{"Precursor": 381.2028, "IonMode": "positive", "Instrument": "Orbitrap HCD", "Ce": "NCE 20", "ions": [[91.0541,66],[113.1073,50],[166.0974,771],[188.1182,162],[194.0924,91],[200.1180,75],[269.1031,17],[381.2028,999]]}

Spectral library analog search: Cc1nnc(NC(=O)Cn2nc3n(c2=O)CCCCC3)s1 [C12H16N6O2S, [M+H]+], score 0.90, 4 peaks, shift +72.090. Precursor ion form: [M+H]+. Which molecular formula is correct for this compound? C20H24N6O2. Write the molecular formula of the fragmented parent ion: C20H25N6O2+. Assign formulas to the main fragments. 194.0924 C9H12N3O2+; 188.1182 C11H14N3+; 166.0974 C8H12N3O+. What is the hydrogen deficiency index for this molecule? 12. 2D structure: Cc1cc(NC(=O)Cn2nc3n(c2=O)CCCCC3)n(Cc2ccccc2)n1.
